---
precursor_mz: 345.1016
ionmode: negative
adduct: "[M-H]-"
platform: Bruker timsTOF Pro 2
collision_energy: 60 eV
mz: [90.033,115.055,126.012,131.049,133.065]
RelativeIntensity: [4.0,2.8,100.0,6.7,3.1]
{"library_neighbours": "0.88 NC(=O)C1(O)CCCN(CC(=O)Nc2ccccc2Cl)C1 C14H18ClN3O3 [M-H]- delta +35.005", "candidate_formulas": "C18H19ClN2O3 (+1.3 ppm), C13H19ClF4N2O2 (+5.1 ppm), C11H21F3N4OS2 (-5.8 ppm); 89 CHNOPSFCl formulas within 10 ppm", "formula": "C18H19ClN2O3", "precursor_ion": "C18H18ClN2O3-", "fragments": "133.065 C9H9O-; 131.049 C9H7O-; 126.012 C6H5ClN-; 90.033 C6H4N-", "smiles": "O=C(NCC(CCO)c1ccccc1)C(=O)Nc1cccc(Cl)c1"}
